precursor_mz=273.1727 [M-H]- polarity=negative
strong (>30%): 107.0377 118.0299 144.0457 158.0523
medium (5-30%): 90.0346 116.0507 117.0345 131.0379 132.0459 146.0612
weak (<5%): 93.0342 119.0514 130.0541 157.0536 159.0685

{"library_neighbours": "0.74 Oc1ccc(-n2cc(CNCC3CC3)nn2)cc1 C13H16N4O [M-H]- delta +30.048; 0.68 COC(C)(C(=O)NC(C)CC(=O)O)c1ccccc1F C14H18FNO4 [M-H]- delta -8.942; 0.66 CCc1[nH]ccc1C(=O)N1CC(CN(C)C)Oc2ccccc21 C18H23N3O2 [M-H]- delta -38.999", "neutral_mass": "274.1794", "candidate_formulas": "C15H22N4O (+2.2 ppm), C13H27N2O2P (-3.8 ppm), C10H22F4N4 (+7.0 ppm), C8H19FN10 (+7.9 ppm); 8 CHNOPSFCl formulas within 10 ppm", "formula": "C15H22N4O", "precursor_ion": "C15H21N4O-", "fragments": "157.0536 C8H5N4-", "groups": "phenol; tertiary amine; benzene ring", "smiles": "c1(CN(C(C)C)C(C)C)cn(-c2ccc(O)cc2)nn1", "instrument": "Bruker timsTOF Pro 2", "collision_energy": "60 eV", "ccs": "178.5"}
